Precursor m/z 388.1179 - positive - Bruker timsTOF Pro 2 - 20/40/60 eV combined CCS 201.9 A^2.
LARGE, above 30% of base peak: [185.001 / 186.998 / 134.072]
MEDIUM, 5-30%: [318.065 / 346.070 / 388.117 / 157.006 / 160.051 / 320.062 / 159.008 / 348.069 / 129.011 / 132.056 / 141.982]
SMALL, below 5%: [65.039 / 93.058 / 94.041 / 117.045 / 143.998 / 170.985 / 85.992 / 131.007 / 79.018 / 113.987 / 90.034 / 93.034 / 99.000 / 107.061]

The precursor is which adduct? [M+H]+
What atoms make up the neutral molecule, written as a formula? C18H18ClN5O3
What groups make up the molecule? amide, methoxy, benzene ring, aryl chloride
Canonical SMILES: COc1cc(C(=O)Nc2cccc(-n3cnnn3)c2)cc(Cl)c1OC(C)C
Library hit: 3-chloro-5-methoxy-4-(propan-2-yloxy)-N-[3-(1H-1,2,3,4-tetrazol-1-yl)phenyl]benzamide
